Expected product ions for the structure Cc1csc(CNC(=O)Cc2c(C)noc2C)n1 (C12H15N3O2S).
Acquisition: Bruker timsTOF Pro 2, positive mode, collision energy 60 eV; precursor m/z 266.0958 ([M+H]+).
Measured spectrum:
112.022=922 / 110.061=25 / 100.022=42 / 85.011=208 / 73.999=72 / 72.003=999 / 70.995=570 / 68.050=585
